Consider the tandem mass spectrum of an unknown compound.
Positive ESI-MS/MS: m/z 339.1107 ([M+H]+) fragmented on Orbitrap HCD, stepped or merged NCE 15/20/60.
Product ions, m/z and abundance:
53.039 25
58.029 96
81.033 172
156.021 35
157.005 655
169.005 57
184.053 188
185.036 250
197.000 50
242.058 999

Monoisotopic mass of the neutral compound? 338.1033
Formula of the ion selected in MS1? C16H20ClN2O4+
Key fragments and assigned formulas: 242.058 C11H13ClNO3+, 185.036 C9H10ClO2+, 184.053 C9H11ClNO+
What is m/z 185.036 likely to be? C9H10ClO2+
From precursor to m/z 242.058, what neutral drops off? C5H7NO
Elemental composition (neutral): C16H19ClN2O4
Calc. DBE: 8
What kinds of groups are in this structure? amide, secondary amine, benzene ring, furan, aryl chloride
Best-matching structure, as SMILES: C(Oc1c(Cl)cc(CNCc2ccco2)cc1OCC)C(N)=O
